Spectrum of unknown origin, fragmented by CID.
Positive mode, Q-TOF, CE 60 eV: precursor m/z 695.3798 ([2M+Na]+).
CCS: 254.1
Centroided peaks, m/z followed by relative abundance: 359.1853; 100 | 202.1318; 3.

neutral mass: 336.1950
precursor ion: C40H48N8NaO2+
fragments: 359.1853 C20H24N4NaO+; 202.1318 C10H17N3Na+
formula: C20H24N4O
smiles: Cc1cc(C)n(CC2CCCN2C(=O)c2c(C)[nH]c3ccccc23)n1
